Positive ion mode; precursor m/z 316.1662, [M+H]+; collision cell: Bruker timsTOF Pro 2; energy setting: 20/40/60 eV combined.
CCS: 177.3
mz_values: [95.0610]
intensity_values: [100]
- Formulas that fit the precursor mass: C17H21N3O3 (+2.0 ppm), C15H23F2N3S (+2.7 ppm), C14H28ClF2NS (-3.1 ppm), C17H21F4N (-6.6 ppm); 34 CHNOPSFCl formulas within 10 ppm
- Molecular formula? C17H21N3O3
- Suggested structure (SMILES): CC1CCN(C(=O)COCc2ccnn2C)c2c(O)cccc21
- Can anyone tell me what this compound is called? 1-(8-hydroxy-4-methyl-1,2,3,4-tetrahydroquinolin-1-yl)-2-[(1-methyl-1H-pyrazol-5-yl)methoxy]ethan-1-one
